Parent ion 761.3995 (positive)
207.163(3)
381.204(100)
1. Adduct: [2M+H]+
2. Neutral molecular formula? C20H24N6O2
3. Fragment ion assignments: 381.204 C20H25N6O2+
4. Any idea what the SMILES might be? COc1cccc2c(C(=O)N3CCC(c4nnc5n4CCCC5)CC3)n[nH]c12
5. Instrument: Bruker timsTOF Pro 2
6. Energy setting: 40 eV
7. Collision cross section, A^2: 265.5
